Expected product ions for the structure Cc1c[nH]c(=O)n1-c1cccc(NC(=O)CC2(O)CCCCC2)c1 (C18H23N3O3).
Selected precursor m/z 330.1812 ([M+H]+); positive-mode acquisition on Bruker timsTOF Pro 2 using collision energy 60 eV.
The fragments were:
mz: 128.049 130.065 131.073 132.067 145.076 158.049 173.072 190.097
rel. int.: 0.65 1.00 0.40 0.35 0.91 0.44 0.75 0.47
CCS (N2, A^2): 182.3
